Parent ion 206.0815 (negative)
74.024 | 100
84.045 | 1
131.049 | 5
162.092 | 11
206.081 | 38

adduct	[M-H]-
formula	C11H13NO3
precursor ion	C11H12NO3-
fragments	162.092 C10H12NO-, 131.049 C9H7O-, 74.024 C2H4NO2-
class	Organic acids and derivatives / Carboxylic acids and derivatives
groups	carboxylic acid, amide, benzene ring
smiles	O=C(O)CNC(=O)CCc1ccccc1
name	Phenylpropionylglycine
instrument	Orbitrap ID-X
collision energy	NCE 20/30/60 merged
